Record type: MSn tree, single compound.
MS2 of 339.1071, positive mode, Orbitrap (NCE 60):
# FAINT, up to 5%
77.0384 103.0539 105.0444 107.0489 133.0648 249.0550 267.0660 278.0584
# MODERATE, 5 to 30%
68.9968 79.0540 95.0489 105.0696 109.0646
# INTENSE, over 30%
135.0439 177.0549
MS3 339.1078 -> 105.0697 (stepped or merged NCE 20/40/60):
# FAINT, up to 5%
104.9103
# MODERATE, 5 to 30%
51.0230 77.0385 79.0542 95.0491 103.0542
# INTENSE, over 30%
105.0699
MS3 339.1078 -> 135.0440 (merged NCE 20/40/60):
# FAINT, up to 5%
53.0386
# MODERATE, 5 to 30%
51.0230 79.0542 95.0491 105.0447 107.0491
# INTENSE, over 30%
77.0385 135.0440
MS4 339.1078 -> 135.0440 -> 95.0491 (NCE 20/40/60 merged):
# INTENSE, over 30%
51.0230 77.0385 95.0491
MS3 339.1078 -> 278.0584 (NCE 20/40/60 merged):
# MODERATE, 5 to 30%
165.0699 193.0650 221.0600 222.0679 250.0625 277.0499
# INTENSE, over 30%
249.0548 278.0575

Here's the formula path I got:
C16H19O8+ -(C8H12O6)-> C8H7O2+ -(C2O)-> C6H7O+
Question: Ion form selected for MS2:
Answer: [M+H]+
Question: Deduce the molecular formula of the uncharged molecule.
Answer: C16H18O8
Question: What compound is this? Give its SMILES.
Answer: Cc1cccc2oc(=O)cc(OC3OC(CO)C(O)C(O)C3O)c12
Question: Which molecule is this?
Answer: Gerberinside
